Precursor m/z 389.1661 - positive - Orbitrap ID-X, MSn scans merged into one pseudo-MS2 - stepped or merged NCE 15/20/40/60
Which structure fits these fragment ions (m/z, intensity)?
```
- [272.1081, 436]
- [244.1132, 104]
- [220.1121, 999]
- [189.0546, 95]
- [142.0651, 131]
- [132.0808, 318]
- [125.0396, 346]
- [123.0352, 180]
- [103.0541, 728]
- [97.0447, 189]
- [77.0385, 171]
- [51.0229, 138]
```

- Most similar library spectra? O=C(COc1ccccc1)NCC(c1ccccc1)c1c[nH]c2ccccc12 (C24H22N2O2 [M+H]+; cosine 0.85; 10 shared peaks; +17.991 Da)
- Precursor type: [M+H]+
- Mass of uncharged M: 388.1587
- Which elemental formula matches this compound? C24H21FN2O2
- Peak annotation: 272.1081 C16H15FNO2+, 220.1121 C16H14N+, 132.0808 C9H10N+, 125.0396 C7H6FO+, 103.0541 C8H7+
- what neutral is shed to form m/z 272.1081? C8H7N
- Substructure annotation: amide; benzene ring; indole; aryl fluoride
- Give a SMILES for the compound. O=C(COc1ccc(F)cc1)NCC(c1ccccc1)c1c[nH]c2ccccc12
